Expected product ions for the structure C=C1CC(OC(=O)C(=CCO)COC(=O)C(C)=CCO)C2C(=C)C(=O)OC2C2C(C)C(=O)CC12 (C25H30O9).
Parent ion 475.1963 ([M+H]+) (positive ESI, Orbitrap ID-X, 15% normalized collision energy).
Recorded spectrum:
S (>30%): 245.117 [C15H17O3+]. M (5-30%): 195.065 [C10H11O4+],199.112 [C14H15O+],359.150 [C20H23O6+],457.181.
